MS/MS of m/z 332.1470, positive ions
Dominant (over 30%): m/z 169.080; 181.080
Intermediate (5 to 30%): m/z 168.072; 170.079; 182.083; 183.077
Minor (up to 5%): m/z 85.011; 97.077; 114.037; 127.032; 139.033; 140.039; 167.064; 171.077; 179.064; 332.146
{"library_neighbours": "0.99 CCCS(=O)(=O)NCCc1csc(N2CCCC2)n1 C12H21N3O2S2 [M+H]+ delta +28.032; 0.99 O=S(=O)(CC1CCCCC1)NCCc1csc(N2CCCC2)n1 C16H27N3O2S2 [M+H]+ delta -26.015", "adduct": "[M+H]+", "formula": "C14H25N3O2S2", "fragments": "181.080 C9H13N2S+, 169.080 C8H13N2S+, 168.072 C8H12N2S+", "smiles": "CC(C)CCS(=O)(=O)NCCc1csc(N2CCCC2)n1", "instrument": "Bruker timsTOF Pro 2", "collision_energy": "40 eV", "ccs": "178.3"}
